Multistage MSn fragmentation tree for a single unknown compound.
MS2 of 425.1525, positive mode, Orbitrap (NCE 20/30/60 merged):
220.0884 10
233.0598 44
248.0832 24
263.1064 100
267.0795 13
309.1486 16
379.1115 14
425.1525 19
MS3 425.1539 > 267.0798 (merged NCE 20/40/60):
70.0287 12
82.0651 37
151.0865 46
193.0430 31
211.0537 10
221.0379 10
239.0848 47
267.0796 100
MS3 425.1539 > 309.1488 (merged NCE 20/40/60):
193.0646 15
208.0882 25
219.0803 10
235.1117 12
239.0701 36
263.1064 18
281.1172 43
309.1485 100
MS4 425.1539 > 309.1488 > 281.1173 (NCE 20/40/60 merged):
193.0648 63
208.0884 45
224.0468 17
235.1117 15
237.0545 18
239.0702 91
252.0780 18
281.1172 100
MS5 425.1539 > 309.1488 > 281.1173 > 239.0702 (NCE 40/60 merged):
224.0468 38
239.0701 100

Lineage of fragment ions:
C23H25N2O4S+ -(C11H10O)-> C12H15N2O3S+
C23H25N2O4S+ -(C3H4N2OS)-> C20H21O3+ -(C2H4)-> C18H17O3+ -(C3H6)-> C15H11O3+
ADDUCT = [M+H]+
FORMULA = C23H24N2O4S
SMILES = CCCC1=C(C(=O)OCC)C(c2c(OC)ccc3ccccc23)N2C(=O)CSC2=N1
NAME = ETHYL 5-(2-METHOXYNAPHTHALEN-1-YL)-3-OXO-7-PROPYL-2H,3H,5H-[1,3]THIAZOLO[3,2-A]PYRIMIDINE-6-CARBOXYLATE
